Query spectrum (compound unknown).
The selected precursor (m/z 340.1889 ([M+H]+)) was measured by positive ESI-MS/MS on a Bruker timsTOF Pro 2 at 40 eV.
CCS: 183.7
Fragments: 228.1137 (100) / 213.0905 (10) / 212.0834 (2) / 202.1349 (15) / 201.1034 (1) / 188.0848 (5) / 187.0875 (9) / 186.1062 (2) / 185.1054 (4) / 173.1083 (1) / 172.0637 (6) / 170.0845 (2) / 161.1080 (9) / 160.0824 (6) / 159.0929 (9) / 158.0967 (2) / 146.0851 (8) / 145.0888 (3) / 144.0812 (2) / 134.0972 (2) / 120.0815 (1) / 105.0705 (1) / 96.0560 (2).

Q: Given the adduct [M+H]+, what is the neutral mass? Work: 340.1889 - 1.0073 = 339.1816 Da.
10 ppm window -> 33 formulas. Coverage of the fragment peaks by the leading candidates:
C14H30NO6P +1.6 ppm, 81%
C17H21N7O +2.6 ppm, 97%
C15H31FNO2PS +5.6 ppm, 78%
Result: C17H21N7O explains the most MS/MS signal at +2.6 ppm, RDBE 11.
Fragment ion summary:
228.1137 C13H14N3O+, loss of C4H8N4
202.1349 C12H16N3+, loss of C5H6N4O
Annotated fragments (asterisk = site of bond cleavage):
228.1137 *C(=O)Nc1cc(C)nn1-c1cc(C)cc(C)c1
202.1349 *Nc1cc(C)nn1-c1cc(C)cc(C)c1
Structure: Cc1cc(C)cc(-n2nc(C)cc2NC(=O)NC(C)c2nc[nH]n2)c1 (C17H21N7O).
